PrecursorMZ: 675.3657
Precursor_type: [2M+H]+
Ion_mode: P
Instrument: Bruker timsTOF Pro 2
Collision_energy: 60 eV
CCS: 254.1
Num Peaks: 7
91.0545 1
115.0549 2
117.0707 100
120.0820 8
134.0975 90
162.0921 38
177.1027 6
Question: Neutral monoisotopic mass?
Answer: 337.1790
Question: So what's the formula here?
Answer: C20H23N3O2
Question: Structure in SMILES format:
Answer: CC(=O)Nc1cccc(C(C)NC(=O)NC2Cc3ccccc3C2)c1
Question: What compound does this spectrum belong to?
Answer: N-[3-(1-{[(2,3-dihydro-1H-inden-2-yl)carbamoyl]amino}ethyl)phenyl]acetamide
